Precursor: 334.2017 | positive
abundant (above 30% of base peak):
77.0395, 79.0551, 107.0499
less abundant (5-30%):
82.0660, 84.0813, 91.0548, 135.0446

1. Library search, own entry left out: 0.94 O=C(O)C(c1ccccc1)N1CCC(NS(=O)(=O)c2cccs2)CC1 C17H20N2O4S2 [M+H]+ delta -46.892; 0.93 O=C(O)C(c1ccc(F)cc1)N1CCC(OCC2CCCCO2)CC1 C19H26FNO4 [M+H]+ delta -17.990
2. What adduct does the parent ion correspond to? [M+H]+
3. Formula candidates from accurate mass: C19H27NO4 (+1.2 ppm), C12H24F5N5 (-2.3 ppm), C17H24FN5O (-6.2 ppm), C10H26F3N7S (+6.5 ppm), C16H31NO4S (-8.9 ppm); 21 CHNOPSFCl formulas within 10 ppm
4. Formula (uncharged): C19H27NO4
5. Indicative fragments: 91.0548 = benzyl/tropylium; 84.0813 = tetrahydropyridinium (piperidine type); 77.0395 = phenyl
6. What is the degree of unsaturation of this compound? 7
7. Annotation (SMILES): O=C(O)C(c1ccccc1)N1CCC(OCC2CCCCO2)CC1
8. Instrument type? Bruker timsTOF Pro 2
9. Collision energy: 60 eV
10. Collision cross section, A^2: 182.3
